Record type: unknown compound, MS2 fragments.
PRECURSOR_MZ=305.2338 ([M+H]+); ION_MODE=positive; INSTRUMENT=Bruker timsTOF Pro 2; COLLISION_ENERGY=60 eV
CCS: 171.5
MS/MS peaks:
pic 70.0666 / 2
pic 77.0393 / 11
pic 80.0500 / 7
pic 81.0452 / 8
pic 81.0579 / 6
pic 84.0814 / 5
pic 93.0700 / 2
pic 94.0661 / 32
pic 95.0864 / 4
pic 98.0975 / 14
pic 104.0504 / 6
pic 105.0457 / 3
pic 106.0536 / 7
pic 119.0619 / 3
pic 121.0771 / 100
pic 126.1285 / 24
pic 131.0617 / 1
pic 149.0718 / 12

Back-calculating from [M+H]+, 305.2338 - 1.0073 yields a neutral mass of 304.2265 Da.
Formula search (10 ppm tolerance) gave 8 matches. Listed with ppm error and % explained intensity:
C17H28N4O +0.7 ppm, 93%
C14H29FN4O2 -3.1 ppm, 21%
C10H25FN10 +5.8 ppm, 44%
C17H28N4O was retained as the molecular formula: +0.7 ppm, RDBE 6, best fragment agreement.
Interpreting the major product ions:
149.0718 C8H9N2O+, loss of C9H20N2
126.1285 C8H16N+, loss of C9H13N3O
121.0771 C7H9N2+, loss of C10H20N2O
98.0975 C6H12N+, loss of C11H17N3O
94.0661 C6H8N+, loss of C11H21N3O
81.0452 C4H5N2+, loss of C13H24N2O
77.0393 C6H5+, loss of C11H24N4O
Substructure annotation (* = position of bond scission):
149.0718 *C(=O)C1CCc2[nH]ncc2C1
126.1285 *CCC1CCCCN1C
121.0771 *C1CCc2[nH]ncc2C1
98.0975 *C1CCCCN1C
The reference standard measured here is N-methyl-N-[2-(1-methylpiperidin-2-yl)ethyl]-4,5,6,7-tetrahydro-1H-indazole-5-carboxamide, C17H28N4O, CN(CCC1CCCCN1C)C(=O)C1CCc2[nH]ncc2C1.
